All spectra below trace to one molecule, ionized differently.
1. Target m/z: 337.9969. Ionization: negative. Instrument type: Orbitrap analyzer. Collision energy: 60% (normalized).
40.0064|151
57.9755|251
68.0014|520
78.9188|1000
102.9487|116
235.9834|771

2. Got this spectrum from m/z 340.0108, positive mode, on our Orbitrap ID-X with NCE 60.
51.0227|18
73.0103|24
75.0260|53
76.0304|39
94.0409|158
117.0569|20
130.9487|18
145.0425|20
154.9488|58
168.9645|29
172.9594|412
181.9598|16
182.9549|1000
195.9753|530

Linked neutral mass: 339.0042 from 337.9969 as [M-H]-, 339.0035 from 340.0108 as [M+H]+
Formula: C13H14BrN3OS
Fragments: from the [M+H]+ precursor, 195.9753 C8H7BrN+; 154.9488 C6H4Br+; 76.0304 C6H4+; 75.0260 C3H7S+
Smiles: CCC1SC(NN=C(C)c2ccc(Br)cc2)=NC1=O
